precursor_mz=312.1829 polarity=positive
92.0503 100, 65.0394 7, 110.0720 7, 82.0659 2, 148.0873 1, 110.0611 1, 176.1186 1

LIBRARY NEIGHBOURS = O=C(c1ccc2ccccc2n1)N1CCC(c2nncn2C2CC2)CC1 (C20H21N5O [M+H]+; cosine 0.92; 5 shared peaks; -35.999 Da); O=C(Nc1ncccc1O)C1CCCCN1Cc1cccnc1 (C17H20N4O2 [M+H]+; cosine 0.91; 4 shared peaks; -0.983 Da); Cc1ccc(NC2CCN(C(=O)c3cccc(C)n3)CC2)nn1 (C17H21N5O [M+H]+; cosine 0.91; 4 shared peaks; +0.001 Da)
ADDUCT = [M+H]+
NEUTRAL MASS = 311.1746
CANDIDATE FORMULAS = C14H30FNOS2 (+1.1 ppm), C9H23ClFN9 (+2.3 ppm), C17H21N5O (+3.3 ppm), C12H27FN3O3P (-5.7 ppm), C14H27F2NO2S (+8.2 ppm); 19 CHNOPSFCl formulas within 10 ppm
FORMULA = C17H21N5O
GROUPS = amide, pyridine, piperidine
SMILES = Cc1cccc(C(=O)N2CCC(c3nnc4n3CCC4)CC2)n1
INSTRUMENT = Bruker timsTOF Pro 2
COLLISION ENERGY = 60 eV
CCS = 171.9
